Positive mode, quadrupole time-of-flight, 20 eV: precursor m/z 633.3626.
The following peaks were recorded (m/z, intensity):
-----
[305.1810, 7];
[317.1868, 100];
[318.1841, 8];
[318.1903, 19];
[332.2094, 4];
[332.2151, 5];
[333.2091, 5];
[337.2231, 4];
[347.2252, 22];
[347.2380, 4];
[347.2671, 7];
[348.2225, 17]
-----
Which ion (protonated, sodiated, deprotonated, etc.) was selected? [2M+H]+
Which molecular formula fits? C18H24N2O3
Ring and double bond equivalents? 8
